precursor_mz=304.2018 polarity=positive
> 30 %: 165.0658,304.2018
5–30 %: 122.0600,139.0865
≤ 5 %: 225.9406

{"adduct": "[M+H]+", "formula": "C17H25N3O2", "fragments": "165.0658 C8H9N2O2+; 139.0865 C7H11N2O+; 122.0600 C7H8NO+", "smiles": "COc1ccncc1CNC(=O)NC1CC1C1CCCCC1", "instrument": "Orbitrap ID-X", "collision_energy": "20% (normalized)"}
